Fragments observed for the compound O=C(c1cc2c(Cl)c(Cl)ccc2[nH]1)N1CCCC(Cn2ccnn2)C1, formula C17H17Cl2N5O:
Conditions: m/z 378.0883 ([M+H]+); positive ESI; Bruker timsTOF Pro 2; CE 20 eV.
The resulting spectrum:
#Product m/z;relative abundance;Ion
96.0816;3;C6H10N+
98.0970;20;C6H12N+
139.1235;2;
167.1298;56;C8H15N4+
193.1091;47;C9H13N4O+
197.9878;29;
211.9672;50;C9H4Cl2NO+
252.9938;7;C11H7Cl2N2O+
309.0563;100;C15H15Cl2N2O+
350.0838;6;
378.0889;59;C17H18Cl2N5O+
CCS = 189.7
